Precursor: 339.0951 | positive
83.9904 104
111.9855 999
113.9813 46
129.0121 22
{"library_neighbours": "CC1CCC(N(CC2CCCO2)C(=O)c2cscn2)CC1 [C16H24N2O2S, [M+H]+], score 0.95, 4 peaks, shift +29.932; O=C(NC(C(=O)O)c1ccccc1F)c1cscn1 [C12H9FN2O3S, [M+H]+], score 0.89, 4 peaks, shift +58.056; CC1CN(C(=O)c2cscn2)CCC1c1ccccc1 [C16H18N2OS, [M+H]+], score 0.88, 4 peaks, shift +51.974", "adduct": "[M+H]+", "formula": "C14H18N4O2S2", "smiles": "CCC(CC)(CNC(=O)c1cscn1)NC(=O)c1cscn1", "name": "N-(3-{[(1,3-thiazol-4-yl)formamido]methyl}pentan-3-yl)-1,3-thiazole-4-carboxamide", "instrument": "Bruker timsTOF Pro 2", "collision_energy": "60 eV", "ccs": "176.7"}
